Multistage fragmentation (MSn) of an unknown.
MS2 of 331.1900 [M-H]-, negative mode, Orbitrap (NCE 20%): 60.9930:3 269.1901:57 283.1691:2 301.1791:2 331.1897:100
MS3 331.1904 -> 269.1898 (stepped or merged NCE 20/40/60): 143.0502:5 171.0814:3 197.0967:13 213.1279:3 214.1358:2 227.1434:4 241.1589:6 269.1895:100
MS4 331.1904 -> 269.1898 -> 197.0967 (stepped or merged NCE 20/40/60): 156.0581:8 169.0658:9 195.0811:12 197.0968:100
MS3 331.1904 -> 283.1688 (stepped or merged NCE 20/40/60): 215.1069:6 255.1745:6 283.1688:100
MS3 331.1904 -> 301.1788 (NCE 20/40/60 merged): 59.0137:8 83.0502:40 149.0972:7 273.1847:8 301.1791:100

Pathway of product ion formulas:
C20H27O4- -(CH2O3)-> C19H25O- -(C5H12)-> C14H13O-
C20H27O4- -(CH4O2)-> C19H23O2-
C20H27O4- -(CH2O)-> C19H25O3-
- What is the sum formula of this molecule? C20H28O4
- npclassifier: Terpenoids > Diterpenoids
- Predicted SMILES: C(=O)(O)C12CCCC(C)(C)C1CC(=O)C1=CC(C)(C=C)CCC12O
- Best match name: sphaeropsidin C
